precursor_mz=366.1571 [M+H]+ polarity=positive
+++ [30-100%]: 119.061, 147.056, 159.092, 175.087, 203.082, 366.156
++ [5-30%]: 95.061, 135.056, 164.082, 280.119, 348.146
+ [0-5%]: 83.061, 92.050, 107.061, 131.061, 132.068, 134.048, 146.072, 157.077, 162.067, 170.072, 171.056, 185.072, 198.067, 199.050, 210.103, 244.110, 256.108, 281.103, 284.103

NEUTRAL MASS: 365.1488
CANDIDATE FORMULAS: C19H19N5O3 (+2.8 ppm), C13H27ClF3N3OS (-4.7 ppm), C12H26ClF2N3O5 (-8.4 ppm), C11H26F3N5OS2 (-8.9 ppm), C11H26ClF2N5O2S (+9.4 ppm); 70 CHNOPSFCl formulas within 10 ppm
FORMULA: C19H19N5O3
SMILES: Cc1cnn(Cc2cc(C(=O)Nc3ccccc3N3CCCC3=O)no2)c1
INSTRUMENT: Bruker timsTOF Pro 2
COLLISION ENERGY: stepped 20/40/60 eV
CCS: 181.2
